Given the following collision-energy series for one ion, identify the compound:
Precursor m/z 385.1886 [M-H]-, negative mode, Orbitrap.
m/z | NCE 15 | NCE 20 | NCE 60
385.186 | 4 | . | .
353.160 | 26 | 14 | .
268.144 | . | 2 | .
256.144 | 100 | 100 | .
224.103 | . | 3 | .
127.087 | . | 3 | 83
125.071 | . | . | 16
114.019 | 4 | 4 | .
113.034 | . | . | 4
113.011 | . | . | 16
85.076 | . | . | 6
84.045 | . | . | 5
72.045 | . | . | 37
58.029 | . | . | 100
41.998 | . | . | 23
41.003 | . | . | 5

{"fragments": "127.087 C6H11N2O-, 125.071 C6H9N2O-, 72.045 C3H6NO-, 58.029 C2H4NO-, 41.998 CNO-", "formula": "C20H26N4O4", "smiles": "COC(=O)C(C)NC(=O)N1CCN(C(=O)CCc2c[nH]c3ccccc23)CC1"}
